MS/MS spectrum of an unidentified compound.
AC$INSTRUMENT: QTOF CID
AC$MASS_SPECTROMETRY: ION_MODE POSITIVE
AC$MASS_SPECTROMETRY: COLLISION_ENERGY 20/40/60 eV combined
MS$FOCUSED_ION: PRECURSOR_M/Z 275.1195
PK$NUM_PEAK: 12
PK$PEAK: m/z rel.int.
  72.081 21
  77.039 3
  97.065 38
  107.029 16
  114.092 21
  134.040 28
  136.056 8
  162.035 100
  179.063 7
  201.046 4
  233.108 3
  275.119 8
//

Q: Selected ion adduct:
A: [M+H-CH3OH]+
Q: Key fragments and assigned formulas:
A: 162.035 C9H5FNO+; 134.040 C8H5FN+; 97.065 C6H9O+
Q: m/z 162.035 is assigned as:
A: C9H5FNO+
Q: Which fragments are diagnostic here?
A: 77.039 = phenyl
Q: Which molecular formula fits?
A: C16H19FN2O3
Q: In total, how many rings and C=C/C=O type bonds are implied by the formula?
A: 8
Q: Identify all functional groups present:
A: ester; amide; methoxy; benzene ring; indole; aryl fluoride
Q: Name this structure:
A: methyl 3-[(6-fluoro-1H-indol-3-yl)formamido]-3-methylpentanoate
Q: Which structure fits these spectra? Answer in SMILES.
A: c1(F)ccc2c(C(=O)NC(C)(CC)CC(=O)OC)c[nH]c2c1
